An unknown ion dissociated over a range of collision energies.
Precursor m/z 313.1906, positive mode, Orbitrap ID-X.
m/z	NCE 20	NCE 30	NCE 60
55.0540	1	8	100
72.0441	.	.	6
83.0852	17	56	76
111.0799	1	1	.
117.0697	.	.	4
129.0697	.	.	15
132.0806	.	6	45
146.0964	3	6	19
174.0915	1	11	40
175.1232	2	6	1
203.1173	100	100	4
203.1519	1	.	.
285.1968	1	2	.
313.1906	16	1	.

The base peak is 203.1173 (C12H15N2O+) when the collision energy is low and 55.0540 (C4H7+) when it is high.
Which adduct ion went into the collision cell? [M+H]+. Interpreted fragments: 203.1173 C12H15N2O+; 174.0915 C11H12NO+; 146.0964 C10H12N+; 132.0806 C9H10N+; 129.0697 C10H9+; 83.0852 C6H11+; 55.0540 C4H7+. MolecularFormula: C19H24N2O2. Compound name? Praziquantel. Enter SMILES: O=C(C1CCCCC1)N1CC(=O)N2CCc3ccccc3C2C1.
